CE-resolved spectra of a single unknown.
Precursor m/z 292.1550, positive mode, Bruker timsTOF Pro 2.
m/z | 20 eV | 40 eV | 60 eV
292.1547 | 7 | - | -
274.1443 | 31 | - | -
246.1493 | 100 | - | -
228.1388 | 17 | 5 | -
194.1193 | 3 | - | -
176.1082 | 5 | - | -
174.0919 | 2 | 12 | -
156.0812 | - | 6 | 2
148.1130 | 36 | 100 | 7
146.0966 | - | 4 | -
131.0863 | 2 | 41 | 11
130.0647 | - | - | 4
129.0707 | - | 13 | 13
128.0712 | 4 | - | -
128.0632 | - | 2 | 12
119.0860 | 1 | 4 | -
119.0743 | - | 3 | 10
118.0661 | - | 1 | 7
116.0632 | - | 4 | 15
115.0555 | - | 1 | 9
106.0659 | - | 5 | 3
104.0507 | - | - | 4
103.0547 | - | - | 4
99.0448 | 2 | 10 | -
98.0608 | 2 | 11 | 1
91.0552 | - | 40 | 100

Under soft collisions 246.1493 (C15H20NO2+) leads; under hard collisions 91.0552 (C7H7+) leads.
Name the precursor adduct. [M+H]+. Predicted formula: C16H21NO4. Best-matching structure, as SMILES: CCC(CNC(=O)C1CC(O)C1)(C(=O)O)c1ccccc1. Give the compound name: 2-phenyl-2-({[(1s,3s)-3-hydroxycyclobutyl]formamido}methyl)butanoic acid.
